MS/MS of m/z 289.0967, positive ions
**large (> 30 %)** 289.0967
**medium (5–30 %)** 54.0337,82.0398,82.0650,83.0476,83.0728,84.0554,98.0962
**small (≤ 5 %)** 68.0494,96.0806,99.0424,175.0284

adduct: [M+H]+
neutral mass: 288.0892
candidate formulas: C8H10F2N8O2 (-0.2 ppm), C10H16N4O4S (+0.7 ppm), C10H22ClFN2S2 (-0.9 ppm), C10H13F5N2O2 (-1.0 ppm); 24 CHNOPSFCl formulas within 5 ppm
formula: C10H16N4O4S
precursor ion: C10H17N4O4S+
fragments: 98.0962 C6H12N+; 84.0554 C3H6N3+; 83.0476 C3H5N3+; 82.0398 C3H4N3+; 54.0337 C3H4N+
smiles: Cn1nncc1S(=O)(=O)N1CCC(C)(C)C1C(=O)O
instrument: Orbitrap ID-X, MSn scans merged into one pseudo-MS2
collision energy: merged NCE 20/40/45/60
